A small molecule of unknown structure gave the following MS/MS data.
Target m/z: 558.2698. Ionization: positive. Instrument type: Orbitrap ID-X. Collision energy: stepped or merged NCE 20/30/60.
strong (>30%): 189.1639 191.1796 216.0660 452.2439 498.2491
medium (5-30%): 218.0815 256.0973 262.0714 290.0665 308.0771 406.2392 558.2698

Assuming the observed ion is [M+H]+, M is 558.2698 - 1.0073 = 557.2625 Da.
Neutral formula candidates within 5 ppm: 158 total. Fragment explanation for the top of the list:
C26H35F4N5O4 0.0 ppm, 100%
C30H39NO9 +0.1 ppm, 100%
C25H36N9O4P -0.5 ppm, 100%
C26H36ClN9O3 -0.8 ppm, 100%
C23H39N7O7S -1.2 ppm, 100%
Equal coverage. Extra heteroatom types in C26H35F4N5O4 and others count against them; C30H39NO9 stands (+0.1 ppm, RDBE 12).
Peak-by-peak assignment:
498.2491 C28H36NO7+, loss of acetic acid (C2H4O2)
452.2439 C27H34NO5+, loss of C3H6O4
406.2392 C26H32NO3+, loss of C4H8O6
262.0714 C13H12NO5+, loss of C17H28O4
216.0660 C12H10NO3+, loss of C18H30O6
191.1796 C14H23+, loss of C16H17NO9
189.1639 C14H21+, loss of C16H19NO9
The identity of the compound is CC(=O)OC1CCC2(C)C(CCC(C)C23Cc2c(O)cc4c(c2O3)CN(C(CCC(=O)O)C(=O)O)C4=O)C1(C)C, formula C30H39NO9.
